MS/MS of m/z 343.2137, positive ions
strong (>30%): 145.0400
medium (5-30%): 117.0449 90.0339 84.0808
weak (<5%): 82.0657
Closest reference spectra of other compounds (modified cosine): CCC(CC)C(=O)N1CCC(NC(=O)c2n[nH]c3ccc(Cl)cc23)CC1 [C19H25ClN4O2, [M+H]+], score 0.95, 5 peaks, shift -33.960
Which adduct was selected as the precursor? [M+H]+
Give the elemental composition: C19H26N4O2
How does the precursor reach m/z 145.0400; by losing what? C11H22N2O
Is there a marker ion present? 84.0808 = tetrahydropyridinium (piperidine type)
Enter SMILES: CCC(CC)C(=O)N1CCC(NC(=O)c2n[nH]c3ccccc23)CC1
Instrument: Bruker timsTOF Pro 2
Which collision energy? 60 eV
Collision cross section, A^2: 186.6
